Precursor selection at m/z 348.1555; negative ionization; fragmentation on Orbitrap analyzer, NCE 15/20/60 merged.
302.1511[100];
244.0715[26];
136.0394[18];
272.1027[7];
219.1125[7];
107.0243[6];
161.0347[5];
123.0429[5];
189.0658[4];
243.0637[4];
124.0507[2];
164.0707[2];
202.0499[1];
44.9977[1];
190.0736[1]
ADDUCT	[M+HCOO]-
CANDIDATE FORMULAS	C11H22ClN7O (-0.5 ppm), C12H25F3NO2P (-0.7 ppm), C9H18FN9O2 (+1.8 ppm), C16H21N3O3 (-3.3 ppm), C14H20F3N3O (+4.8 ppm); 11 CHNOPSFCl formulas within 5 ppm
FORMULA	C16H21N3O3
SMILES	CCOc1ccc(CNc2nc(=O)cc(C)[nH]2)cc1OCC
